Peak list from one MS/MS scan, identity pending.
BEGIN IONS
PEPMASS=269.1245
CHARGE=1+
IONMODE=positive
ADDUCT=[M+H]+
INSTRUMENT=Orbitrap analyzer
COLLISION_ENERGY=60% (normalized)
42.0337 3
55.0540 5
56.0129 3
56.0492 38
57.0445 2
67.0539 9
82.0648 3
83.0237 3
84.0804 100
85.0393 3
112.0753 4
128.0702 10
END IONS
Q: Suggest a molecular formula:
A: C11H16N4O4
Q: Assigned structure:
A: C1CCC(C(=O)O)CN1C(=O)NCc1nc(C)no1
